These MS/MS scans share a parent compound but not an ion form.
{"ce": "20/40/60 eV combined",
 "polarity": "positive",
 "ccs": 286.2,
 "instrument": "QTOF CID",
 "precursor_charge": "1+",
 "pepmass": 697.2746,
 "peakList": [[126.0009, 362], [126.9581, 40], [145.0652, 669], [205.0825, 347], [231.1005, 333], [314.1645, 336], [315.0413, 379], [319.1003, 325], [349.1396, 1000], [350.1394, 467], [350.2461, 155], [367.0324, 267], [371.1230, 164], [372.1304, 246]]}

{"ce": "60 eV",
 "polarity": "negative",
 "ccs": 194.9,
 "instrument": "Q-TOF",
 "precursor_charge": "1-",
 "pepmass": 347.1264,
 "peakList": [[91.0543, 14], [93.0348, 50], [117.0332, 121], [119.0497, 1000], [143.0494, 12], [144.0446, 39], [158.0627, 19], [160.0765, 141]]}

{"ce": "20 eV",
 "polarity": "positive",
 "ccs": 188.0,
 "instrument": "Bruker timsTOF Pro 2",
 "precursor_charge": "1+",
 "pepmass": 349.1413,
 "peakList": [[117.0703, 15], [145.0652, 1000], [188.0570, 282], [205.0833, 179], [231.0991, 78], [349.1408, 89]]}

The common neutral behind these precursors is 348.1337 from 697.2746 as [2M+H]+; 348.1337 from 347.1264 as [M-H]-; 348.1340 from 349.1413 as [M+H]+.
- Assigned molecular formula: C18H16N6O2
- Which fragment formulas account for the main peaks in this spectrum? from the [M+H]+ precursor, 231.0991 C10H11N6O+, 205.0833 C8H9N6O+, 188.0570 C8H6N5O+, 145.0652 C10H9O+
- Structure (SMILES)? CC(NC(=O)Nc1cnn(-c2ncccn2)c1)c1cc2ccccc2o1
